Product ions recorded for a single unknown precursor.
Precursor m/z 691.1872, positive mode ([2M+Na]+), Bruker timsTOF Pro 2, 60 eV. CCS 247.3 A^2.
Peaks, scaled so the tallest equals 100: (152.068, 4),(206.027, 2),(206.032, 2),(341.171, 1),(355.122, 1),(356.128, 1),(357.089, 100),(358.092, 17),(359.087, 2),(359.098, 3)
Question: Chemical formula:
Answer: C16H18N2O4S
Question: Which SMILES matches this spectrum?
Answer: CC1(C(=O)O)CCN(C(=O)CC2Sc3ccccc3NC2=O)C1
